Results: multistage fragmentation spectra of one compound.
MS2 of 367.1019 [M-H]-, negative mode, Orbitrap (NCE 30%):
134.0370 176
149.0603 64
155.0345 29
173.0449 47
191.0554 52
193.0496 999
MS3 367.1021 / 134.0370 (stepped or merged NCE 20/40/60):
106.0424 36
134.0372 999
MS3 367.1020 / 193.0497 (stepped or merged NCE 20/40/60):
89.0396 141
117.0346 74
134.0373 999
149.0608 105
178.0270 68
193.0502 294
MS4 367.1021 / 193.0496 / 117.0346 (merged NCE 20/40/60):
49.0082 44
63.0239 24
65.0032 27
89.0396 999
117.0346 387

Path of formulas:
C17H19O9-, minus C9H13O7 gives C8H6O2-
C17H19O9-, minus C7H10O5 gives C10H9O4-, minus C2H4O3 gives C8H5O-
{"formula": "C17H20O9", "smiles": "COc1cc(C=CC(=O)OC2CC(O)(C(=O)O)CC(O)C2O)ccc1O"}
